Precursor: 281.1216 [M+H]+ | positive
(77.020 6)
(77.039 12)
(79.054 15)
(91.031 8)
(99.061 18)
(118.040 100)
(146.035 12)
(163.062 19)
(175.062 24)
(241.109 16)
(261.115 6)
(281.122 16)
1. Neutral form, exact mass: 280.1136
2. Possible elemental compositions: C10H15F3N4O2 (-1.4 ppm), C13H14F2N4O (+2.7 ppm), C12H18F2O5 (+7.5 ppm); 22 CHNOPSFCl formulas within 10 ppm
3. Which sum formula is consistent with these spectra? C13H14F2N4O
4. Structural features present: amide, pyrimidine
5. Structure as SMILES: C1(F)(F)C(CNC(=O)c2ncnc3[nH]ccc23)C1(C)C
6. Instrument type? Bruker timsTOF Pro 2
7. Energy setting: 20/40/60 eV combined
8. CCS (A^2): 164.0
